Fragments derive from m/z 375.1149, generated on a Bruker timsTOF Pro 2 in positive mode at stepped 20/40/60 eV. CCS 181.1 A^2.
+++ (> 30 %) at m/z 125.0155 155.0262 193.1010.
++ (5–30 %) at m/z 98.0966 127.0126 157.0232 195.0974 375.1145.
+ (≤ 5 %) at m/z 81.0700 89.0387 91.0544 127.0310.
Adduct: [M+H]+
Formula: C16H23ClN2O4S
Smiles: COc1ccc(Cl)cc1CC(=O)N1CCCCC1CNS(C)(=O)=O
